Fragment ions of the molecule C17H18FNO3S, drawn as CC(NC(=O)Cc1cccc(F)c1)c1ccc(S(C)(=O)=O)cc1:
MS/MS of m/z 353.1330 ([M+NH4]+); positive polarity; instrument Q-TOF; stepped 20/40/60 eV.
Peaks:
77.039 [7] C6H5+
91.055 [13]
93.070 [11] C7H9+
103.055 [16]
104.062 [6] C8H8+
109.045 [92] C7H6F+
121.065 [74]
154.067 [83] C8H9FNO+
183.048 [56] C9H11O2S+
336.107 [100] C17H19FNO3S+
338.104 [2]
